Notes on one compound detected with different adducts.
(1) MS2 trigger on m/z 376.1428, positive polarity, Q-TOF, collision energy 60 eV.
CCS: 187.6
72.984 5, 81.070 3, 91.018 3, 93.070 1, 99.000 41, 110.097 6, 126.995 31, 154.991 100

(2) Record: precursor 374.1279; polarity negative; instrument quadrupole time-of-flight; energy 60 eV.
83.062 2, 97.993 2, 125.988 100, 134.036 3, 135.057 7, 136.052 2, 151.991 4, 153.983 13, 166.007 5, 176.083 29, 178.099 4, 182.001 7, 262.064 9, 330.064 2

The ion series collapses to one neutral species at 375.1355 from 376.1428 as [M+H]+, 375.1352 from 374.1279 as [M-H]-.
Based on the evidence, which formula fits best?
C19H22ClN3O3
Base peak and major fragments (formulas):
from the [M-H]- precursor, 262.064 C14H13ClNO2-, 182.001 C8H5ClNO2-, 176.083 C9H10N3O-, 166.007 C8H5ClNO-, 135.057 C7H7N2O-
Proposed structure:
CC(C)c1noc(C23CCCC2CN(C(=O)c2ccc(O)c(Cl)c2)C3)n1
